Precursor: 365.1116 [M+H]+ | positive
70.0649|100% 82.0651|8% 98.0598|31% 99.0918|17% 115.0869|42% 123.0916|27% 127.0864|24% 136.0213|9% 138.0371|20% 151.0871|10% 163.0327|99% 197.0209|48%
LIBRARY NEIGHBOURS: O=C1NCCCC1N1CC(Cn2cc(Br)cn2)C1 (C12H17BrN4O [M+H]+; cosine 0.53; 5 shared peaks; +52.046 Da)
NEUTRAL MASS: 364.1028
FORMULA: C16H20N4O2S2
SMILES: Cc1sc2ncnc(SCCC(=O)NC3CCCNC3=O)c2c1C
INSTRUMENT: Bruker timsTOF Pro 2
COLLISION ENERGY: 60 eV
CCS: 183.4
